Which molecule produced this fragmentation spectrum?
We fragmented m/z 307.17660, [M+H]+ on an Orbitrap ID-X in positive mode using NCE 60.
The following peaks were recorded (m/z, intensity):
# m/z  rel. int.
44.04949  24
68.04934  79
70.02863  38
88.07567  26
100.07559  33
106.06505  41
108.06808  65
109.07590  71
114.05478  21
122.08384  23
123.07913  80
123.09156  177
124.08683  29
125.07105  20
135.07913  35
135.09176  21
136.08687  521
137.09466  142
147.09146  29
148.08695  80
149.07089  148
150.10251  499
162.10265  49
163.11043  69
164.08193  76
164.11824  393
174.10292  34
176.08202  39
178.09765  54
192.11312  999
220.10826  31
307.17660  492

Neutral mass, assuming [M+H]+: 307.17660 - 1.0073 = 306.1693 Da.
Note: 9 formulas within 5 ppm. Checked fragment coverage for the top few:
C15H22N4O3 +0.4 ppm, 99%
C13H24F2N4S +1.1 ppm, 58%
C10H23ClN8O +3.2 ppm, 21%
C9H23N8O2P +3.8 ppm, 90%
Final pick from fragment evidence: C15H22N4O3, at +0.4 ppm, RDBE 7.
Major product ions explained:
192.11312 C10H14N3O+, loss of C5H9NO2
164.11824 C9H14N3+, loss of C6H9NO3
150.10251 C8H12N3+, loss of C7H11NO3
149.07089 C8H9N2O+, loss of C7H14N2O2
137.09466 C7H11N3+, loss of C8H12NO3
136.08687 C7H10N3+, loss of C8H13NO3
123.09156 C7H11N2+, loss of C8H12N2O3
Result: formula C15H22N4O3, SMILES C(=O)(C1CN(c2cc(CC)ncn2)CCO1)N1CCOCC1
